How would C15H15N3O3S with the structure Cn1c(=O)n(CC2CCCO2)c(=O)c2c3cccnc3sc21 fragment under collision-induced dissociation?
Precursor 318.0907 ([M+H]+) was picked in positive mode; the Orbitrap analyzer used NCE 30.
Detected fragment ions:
67.054:9 85.065:7 234.033:100 246.033:3 300.080:4 318.090:11
